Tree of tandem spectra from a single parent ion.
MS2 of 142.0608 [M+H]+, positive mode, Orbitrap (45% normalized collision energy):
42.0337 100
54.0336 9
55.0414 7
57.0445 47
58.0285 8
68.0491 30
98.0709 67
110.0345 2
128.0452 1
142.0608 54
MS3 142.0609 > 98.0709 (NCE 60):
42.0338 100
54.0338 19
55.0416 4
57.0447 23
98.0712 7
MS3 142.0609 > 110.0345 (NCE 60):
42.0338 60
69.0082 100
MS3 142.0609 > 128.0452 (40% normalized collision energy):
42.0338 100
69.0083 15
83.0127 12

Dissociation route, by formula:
C5H8N3O2+ -(CO2)-> C4H8N3+
C5H8N3O2+ -(CH4O)-> C4H4N3O+
C5H8N3O2+ -(CH2)-> C4H6N3O2+
FORMULA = C5H7N3O2
SMILES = Cc1nnn(C)c1C(=O)O
